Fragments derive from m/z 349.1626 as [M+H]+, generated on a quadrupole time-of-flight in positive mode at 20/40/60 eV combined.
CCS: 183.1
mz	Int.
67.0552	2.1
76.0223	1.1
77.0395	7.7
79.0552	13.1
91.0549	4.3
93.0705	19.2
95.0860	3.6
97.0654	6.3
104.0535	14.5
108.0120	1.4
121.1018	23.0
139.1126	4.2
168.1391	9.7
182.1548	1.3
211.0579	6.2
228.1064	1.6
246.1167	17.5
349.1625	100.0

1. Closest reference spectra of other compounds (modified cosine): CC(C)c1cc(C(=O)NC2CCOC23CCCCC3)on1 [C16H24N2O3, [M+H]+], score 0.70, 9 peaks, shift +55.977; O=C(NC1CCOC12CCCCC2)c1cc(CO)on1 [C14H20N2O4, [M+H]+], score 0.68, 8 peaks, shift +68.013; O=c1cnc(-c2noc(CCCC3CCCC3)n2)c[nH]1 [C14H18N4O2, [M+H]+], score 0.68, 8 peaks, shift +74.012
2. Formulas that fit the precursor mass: C9H26Cl2N8O2 (-0.7 ppm), C8H17F5N10 (-1.3 ppm), C23H24OS (+1.5 ppm), C15H28N2O3S2 (+3.4 ppm), C23H21FO2 (+7.9 ppm); 61 CHNOPSFCl formulas within 10 ppm
3. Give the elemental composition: C15H28N2O3S2
4. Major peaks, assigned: 246.1167 C11H20NO3S+, 121.1018 C9H13+, 93.0705 C7H9+
5. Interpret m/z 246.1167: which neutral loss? C4H9NS
6. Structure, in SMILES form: O=S(=O)(CCNC1CCC2(CCCO2)CC1)N1CCSCC1
